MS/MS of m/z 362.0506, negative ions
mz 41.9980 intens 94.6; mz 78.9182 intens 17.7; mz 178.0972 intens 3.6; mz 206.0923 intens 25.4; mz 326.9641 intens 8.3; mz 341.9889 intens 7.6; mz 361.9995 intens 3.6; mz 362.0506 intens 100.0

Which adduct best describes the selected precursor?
[M-H]-
Neutral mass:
363.0582
Which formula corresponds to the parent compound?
C16H18BrN3O2
Rings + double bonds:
9
Structure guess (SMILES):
CC(C)CN1CC2=C(C1=O)C(c1ccc(Br)cc1)NC(=O)N2
Which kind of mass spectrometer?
Orbitrap ID-X
Which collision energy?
merged NCE 20/45/60
